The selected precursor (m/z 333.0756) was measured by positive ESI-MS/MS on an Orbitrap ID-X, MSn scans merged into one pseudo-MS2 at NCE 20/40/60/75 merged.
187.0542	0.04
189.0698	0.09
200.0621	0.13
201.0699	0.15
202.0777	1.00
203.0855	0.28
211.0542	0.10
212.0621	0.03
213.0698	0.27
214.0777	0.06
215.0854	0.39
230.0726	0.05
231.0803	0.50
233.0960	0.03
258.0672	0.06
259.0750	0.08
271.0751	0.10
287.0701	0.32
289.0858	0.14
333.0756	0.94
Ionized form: [M+H]+
Molecular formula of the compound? C20H12O5
Can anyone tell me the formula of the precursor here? C20H13O5+
Calc. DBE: 15
Canonical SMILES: O=C1OC2(c3ccc(O)cc3Oc3cc(O)ccc32)c2ccccc21
What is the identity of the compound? fluorescein
